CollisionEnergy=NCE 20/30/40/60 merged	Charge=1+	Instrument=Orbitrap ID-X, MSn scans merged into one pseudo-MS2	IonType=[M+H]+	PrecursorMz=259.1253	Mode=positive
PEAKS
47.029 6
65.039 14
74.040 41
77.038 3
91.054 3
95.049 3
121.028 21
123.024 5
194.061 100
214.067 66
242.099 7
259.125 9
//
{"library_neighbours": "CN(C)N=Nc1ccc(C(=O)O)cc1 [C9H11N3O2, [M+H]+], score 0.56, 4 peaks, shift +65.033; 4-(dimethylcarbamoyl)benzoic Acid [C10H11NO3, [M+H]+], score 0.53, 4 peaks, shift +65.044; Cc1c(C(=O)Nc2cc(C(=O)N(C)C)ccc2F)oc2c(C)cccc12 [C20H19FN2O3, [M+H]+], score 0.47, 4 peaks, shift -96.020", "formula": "C12H16F2N2O2", "fragments": "242.099 C12H14F2NO2+, 214.067 C10H10F2NO2+, 194.061 C10H9FNO2+, 123.024 C7H4FO+, 121.028 C7H5O2+, 95.049 C6H7O+, 77.038 C6H5+, 65.039 C5H5+", "diagnostic_ions": "77.038 = phenyl", "smiles": "CCNCCNC(=O)c1ccccc1OC(F)F"}
